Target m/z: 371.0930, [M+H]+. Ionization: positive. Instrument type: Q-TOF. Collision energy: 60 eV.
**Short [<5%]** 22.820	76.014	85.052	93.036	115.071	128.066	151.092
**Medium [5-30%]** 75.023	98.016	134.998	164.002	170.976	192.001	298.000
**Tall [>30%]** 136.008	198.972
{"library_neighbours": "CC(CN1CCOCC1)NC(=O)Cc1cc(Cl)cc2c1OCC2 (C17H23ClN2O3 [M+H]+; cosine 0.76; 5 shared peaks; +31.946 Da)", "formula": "C17H20Cl2N2O3", "fragments": "198.972 C9H5Cl2O+; 170.976 C8H5Cl2+; 136.008 C8H5Cl+; 134.998 C8H4Cl+", "rdbe": "8", "groups": "amide; benzene ring; furan; aryl chloride", "smiles": "CCN(CC)C(=O)CN(C)C(=O)Cc1coc2c(Cl)c(Cl)ccc12"}
